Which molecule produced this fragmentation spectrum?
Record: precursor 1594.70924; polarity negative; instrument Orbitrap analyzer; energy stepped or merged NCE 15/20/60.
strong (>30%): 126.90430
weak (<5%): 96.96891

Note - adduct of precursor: [M+HCOO]-
Candidate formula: C35H44I6N6O15
Known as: iodixanol
Compound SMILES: CC(=O)N(CC(O)CN(C(C)=O)c1c(I)c(C(=O)NCC(O)CO)c(I)c(C(=O)NCC(O)CO)c1I)c1c(I)c(C(=O)NCC(O)CO)c(I)c(C(=O)NCC(O)CO)c1I
